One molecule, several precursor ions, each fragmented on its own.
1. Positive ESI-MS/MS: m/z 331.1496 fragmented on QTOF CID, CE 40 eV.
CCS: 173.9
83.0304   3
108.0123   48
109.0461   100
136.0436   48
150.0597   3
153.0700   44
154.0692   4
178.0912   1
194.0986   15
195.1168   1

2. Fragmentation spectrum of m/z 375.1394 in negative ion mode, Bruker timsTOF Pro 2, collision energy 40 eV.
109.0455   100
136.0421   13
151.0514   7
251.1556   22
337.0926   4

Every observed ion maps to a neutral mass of 330.1423 from 331.1496 as [M+H]+, 330.1412 from 375.1394 as [M+HCOO]-.
Q: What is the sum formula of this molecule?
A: C15H23FN2O3S
Q: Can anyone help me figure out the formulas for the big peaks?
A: from the [M+HCOO]- precursor, 251.1556 C14H20FN2O-, 109.0455 C7H6F-
Q: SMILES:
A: CC(C)N(CCCNC(=O)Cc1ccc(F)cc1)S(C)(=O)=O
